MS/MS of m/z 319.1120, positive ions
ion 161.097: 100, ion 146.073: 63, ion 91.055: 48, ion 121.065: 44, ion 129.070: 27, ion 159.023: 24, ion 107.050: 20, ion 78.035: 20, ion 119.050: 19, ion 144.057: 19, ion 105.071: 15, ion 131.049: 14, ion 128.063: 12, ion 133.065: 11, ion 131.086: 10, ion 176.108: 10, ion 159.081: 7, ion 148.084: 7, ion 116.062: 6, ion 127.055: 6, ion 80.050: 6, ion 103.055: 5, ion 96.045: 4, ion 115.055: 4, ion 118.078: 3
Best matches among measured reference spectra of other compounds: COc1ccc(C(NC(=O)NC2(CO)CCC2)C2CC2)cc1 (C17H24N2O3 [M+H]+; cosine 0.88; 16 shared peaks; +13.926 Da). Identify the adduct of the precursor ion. [M+H]+. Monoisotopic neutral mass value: 318.1038. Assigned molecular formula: C16H18N2O3S. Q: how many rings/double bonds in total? 9. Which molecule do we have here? N-[cyclopropyl(4-methoxyphenyl)methyl]pyridine-3-sulfonamide. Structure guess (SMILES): COc1ccc(C(NS(=O)(=O)c2cccnc2)C2CC2)cc1. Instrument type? Bruker timsTOF Pro 2. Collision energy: 40 eV. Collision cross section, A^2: 171.9.
